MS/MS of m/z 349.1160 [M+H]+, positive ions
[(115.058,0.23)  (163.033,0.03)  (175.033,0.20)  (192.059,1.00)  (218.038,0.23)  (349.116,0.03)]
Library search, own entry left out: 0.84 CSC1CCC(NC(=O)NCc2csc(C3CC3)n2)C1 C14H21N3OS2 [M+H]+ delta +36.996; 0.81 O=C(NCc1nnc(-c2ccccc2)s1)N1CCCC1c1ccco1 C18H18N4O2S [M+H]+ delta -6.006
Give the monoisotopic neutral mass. 348.1079
Which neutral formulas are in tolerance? C11H15F3N8S (-1.5 ppm), C12H21Cl2F3N4 (-2.3 ppm), C16H20N4OS2 (+2.5 ppm), C12H26ClO7P (-5.0 ppm), C11H18FN6O4P (-6.9 ppm); 98 CHNOPSFCl formulas within 10 ppm
Best-fit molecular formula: C16H20N4OS2
Seeing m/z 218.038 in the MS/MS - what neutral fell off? C6H13NS
RDBE: 9
Present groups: urea; thioether; benzene ring
Deduced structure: N(CC1(C)CCCS1)C(=O)NCc1nnc(-c2ccccc2)s1
Instrument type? Bruker timsTOF Pro 2
Which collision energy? 20 eV
CCS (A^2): 186.7
